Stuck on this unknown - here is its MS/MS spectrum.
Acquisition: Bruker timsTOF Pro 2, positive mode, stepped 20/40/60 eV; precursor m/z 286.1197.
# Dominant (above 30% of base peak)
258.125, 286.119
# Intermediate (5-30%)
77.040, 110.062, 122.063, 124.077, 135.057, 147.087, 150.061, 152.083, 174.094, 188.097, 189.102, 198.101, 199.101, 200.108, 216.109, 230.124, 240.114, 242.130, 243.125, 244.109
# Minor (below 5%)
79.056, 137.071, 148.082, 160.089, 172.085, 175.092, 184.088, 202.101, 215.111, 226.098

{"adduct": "[M+H]+", "formula": "C15H15N3O3", "smiles": "Cc1cc(-c2noc(-c3noc4c3CCCC4)n2)c(C)o1"}
